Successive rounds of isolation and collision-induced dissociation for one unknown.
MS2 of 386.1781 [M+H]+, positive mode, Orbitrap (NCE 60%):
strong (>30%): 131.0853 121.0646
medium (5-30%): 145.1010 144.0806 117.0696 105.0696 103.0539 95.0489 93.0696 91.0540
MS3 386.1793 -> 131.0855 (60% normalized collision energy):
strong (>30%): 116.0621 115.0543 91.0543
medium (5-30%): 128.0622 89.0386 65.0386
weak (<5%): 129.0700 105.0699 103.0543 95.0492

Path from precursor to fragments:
C22H28NO3S+ -(C12H17NO3S)-> C10H11+
Q: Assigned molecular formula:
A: C22H27NO3S
Q: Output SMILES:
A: CCS(=O)(=O)c1ccc(C(C)NC(=O)C2(c3cccc(C)c3)CCC2)cc1
